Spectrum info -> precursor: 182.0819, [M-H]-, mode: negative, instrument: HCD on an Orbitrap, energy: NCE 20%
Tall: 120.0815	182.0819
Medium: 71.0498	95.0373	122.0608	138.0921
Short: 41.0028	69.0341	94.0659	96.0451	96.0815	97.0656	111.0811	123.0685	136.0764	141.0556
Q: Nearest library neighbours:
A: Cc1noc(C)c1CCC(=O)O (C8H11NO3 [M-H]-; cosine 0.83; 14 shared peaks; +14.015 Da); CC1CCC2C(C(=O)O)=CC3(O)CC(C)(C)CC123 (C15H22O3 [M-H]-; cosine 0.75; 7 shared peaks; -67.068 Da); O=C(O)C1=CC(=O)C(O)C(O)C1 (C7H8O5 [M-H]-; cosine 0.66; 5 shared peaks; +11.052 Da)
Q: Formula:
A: C9H13NO3
Q: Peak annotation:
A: 138.0921 C8H12NO-, 122.0608 C7H8NO-, 120.0815 C8H10N-, 95.0373 C5H5NO-, 71.0498 C4H7O-
Q: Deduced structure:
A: c1(C)noc(C)c1C(C)CC(=O)O
